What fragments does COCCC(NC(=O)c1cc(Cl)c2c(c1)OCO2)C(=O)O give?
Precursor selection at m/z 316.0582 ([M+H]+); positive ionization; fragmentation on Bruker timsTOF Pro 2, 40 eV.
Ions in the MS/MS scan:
- >30%: 182.985 [C8H4ClO3+]
- 5-30%: 154.988 [C7H4ClO2+]; 184.971; 208.015 [C10H7ClNO2+]
- <5%: 98.096; 98.999 [C5H4Cl+]; 101.002 [C7HO+]; 154.994; 183.997; 208.033; 238.029
Collision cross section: 167.5
